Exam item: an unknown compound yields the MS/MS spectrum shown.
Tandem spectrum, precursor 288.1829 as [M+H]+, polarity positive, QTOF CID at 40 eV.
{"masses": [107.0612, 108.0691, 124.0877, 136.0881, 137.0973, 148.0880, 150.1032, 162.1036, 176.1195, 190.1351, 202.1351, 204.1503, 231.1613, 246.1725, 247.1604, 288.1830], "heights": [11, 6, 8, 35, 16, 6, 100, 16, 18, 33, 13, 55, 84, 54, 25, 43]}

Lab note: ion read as [M+H]+, so M = 288.1829 - 1.0073 = 287.1756 Da.
Within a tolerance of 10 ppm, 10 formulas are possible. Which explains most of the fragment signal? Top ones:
C13H26N3O2P -2.2 ppm, 42%
C15H21N5O +3.5 ppm, 95%
C12H25N5OS -8.2 ppm, 42%
Fragment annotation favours C15H21N5O, with a +3.5 ppm error and RDBE of 8.
Annotated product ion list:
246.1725 C13H20N5+, loss of C2H2O
204.1503 C12H18N3+, loss of C3H4N2O
202.1351 C12H16N3+, loss of C3H6N2O
190.1351 C11H16N3+, loss of C4H6N2O
176.1195 C10H14N3+, loss of C5H8N2O
162.1036 C9H12N3+, loss of C6H10N2O
150.1032 C8H12N3+, loss of C7H10N2O
136.0881 C7H10N3+, loss of C8H12N2O
107.0612 C6H7N2+, loss of C9H15N3O
Annotated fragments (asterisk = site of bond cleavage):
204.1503 *CC1CCCN(c2cc(C)nc(C)n2)C1
202.1351 *CC1CCCN(c2cc(C)nc(C)n2)C1
190.1351 *C1CCCN(c2cc(C)nc(C)n2)C1
107.0612 *c1cc(C)nc(C)n1
The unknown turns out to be 2,4-dimethyl-6-{3-[(5-methyl-1,2,4-oxadiazol-3-yl)methyl]piperidin-1-yl}pyrimidine; its formula is C15H21N5O and its SMILES is Cc1cc(N2CCCC(Cc3noc(C)n3)C2)nc(C)n1.
